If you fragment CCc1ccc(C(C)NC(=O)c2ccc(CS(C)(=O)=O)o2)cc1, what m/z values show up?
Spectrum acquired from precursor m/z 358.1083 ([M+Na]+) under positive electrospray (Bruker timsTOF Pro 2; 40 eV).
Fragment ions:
DOMINANT, above 30% of base peak: 279.1232 [C16H18NNaO2+]
INTERMEDIATE, 5-30%: 81.0338 [C5H5O+] / 109.0289 [C6H5O2+] / 185.0975
MINOR, below 5%: 146.0248 / 147.0274 / 174.0941 / 185.0900
CCS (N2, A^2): 192.1
